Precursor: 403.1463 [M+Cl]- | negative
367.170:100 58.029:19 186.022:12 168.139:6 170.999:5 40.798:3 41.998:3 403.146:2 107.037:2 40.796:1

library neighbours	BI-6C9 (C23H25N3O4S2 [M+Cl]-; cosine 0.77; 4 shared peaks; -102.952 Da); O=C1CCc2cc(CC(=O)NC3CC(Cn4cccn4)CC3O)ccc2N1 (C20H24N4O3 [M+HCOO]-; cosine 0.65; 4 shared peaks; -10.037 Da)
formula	C18H28N2O4S
fragments	367.170 C18H27N2O4S-; 186.022 C7H8NO3S-; 168.139 C10H18NO-; 58.029 C2H4NO-
smiles	COc1ccc(S(=O)(=O)NCCC(=O)NC2CCCCCCC2)cc1
instrument	Orbitrap ID-X
collision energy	NCE 15/20/60 merged
